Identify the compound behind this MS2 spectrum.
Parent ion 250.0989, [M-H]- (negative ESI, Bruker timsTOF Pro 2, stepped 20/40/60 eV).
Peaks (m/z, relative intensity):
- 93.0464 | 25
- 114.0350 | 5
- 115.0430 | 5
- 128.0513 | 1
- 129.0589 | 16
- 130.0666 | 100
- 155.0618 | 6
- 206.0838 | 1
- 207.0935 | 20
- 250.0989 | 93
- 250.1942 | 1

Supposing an [M-H]- ion, M works out to 250.0989 + 1.0073 = 251.1062 Da.
Only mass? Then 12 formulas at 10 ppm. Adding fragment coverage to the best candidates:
C7H15ClFN7 +0.1 ppm, 88%
C15H13N3O +1.3 ppm, 99%
C8H10FN9 +7.4 ppm, 88%
Highest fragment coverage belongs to C15H13N3O, which deviates by +1.3 ppm and has RDBE 11.
Here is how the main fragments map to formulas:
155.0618 C10H7N2-, loss of C5H5NO
130.0666 C9H8N-, loss of C6H4N2O
129.0589 C9H7N-, loss of C6H5N2O
115.0430 C8H5N-, loss of C7H7N2O
114.0350 C8H4N-, loss of C7H8N2O
93.0464 C5H5N2-, loss of C10H7NO
For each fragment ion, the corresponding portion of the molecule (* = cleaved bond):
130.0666 *c1cc2ccc(C)cc2[nH]1
129.0589 *c1cc2ccc(C)cc2[nH]1
115.0430 *c1ccc2cc(*)[nH]c2c1
114.0350 *c1ccc2cc(*)[nH]c2c1
The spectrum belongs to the C15H13N3O compound Cc1ccc2cc(C(=O)Nc3ccncc3)[nH]c2c1.
